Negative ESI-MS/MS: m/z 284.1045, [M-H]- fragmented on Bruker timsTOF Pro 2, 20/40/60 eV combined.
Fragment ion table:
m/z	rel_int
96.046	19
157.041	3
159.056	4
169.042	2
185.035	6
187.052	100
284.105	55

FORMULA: C15H15N3O3
PRECURSOR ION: C15H14N3O3-
GROUPS: amide, lactam, benzene ring
NAME: 2,4-dimethyl-N-(2-oxo-1,2,3,4-tetrahydroquinolin-6-yl)-1,3-oxazole-5-carboxamide
SMILES: Cc1nc(C)c(C(=O)Nc2ccc3c(c2)CCC(=O)N3)o1
